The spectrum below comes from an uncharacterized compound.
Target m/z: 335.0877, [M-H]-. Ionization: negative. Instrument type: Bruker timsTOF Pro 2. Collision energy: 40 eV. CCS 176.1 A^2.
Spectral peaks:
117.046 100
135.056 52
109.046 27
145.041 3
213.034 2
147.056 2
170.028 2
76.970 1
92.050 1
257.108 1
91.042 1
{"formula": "C16H17FN2O3S", "smiles": "CS(=O)(=O)Nc1ccccc1C(=O)NCCc1cccc(F)c1"}
